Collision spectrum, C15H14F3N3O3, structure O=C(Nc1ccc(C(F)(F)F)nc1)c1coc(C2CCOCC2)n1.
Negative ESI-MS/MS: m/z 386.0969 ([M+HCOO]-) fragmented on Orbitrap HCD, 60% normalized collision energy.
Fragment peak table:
         m/e        Abund        label
     41.9981            8         CNO-
    146.0217           19
    152.0710           51    C8H10NO2-
    161.0325           47    C6H4F3N2-
    185.0325           13
    187.0117           68
    199.0355          100
    200.0434           33
    227.0305           14
    228.0383           14
    250.0593            7   C12H7F3N3-
    264.0949           15 C13H12F2N3O-
    269.0903           10
    283.0931           24
    312.0961           13 C14H13F3N3O2-
    340.0908           17 C15H13F3N3O3-
